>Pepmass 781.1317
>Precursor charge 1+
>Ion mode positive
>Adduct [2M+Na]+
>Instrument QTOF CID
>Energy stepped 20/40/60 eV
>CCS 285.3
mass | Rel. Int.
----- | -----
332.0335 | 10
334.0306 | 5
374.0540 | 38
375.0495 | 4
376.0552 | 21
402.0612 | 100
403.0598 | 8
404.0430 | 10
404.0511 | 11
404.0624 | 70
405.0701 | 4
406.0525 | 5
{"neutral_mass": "379.0715", "formula": "C15H15Cl2N7O", "smiles": "CCCC(NC(=O)c1ccn(-c2ccc(Cl)cc2Cl)n1)c1nnn[nH]1"}
